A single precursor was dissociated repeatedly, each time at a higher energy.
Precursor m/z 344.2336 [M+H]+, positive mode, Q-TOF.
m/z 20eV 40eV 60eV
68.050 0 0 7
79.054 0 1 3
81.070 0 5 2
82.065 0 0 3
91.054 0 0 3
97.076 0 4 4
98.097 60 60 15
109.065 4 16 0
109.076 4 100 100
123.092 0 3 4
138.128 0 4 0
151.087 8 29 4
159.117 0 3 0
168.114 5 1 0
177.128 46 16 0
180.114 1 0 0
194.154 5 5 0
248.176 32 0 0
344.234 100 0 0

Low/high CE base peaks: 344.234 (C20H30N3O2+) / 109.076 (C6H9N2+).
Question: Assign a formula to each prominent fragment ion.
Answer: 248.176 C14H22N3O+, 177.128 C12H17O+, 151.087 C8H11N2O+, 109.076 C6H9N2+, 109.065 C7H9O+, 98.097 C6H12N+
Question: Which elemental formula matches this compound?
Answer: C20H29N3O2
Question: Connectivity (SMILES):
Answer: CCc1ccc(C2CC(C)CCN2C(=O)CCc2cn(C)nc2C)o1
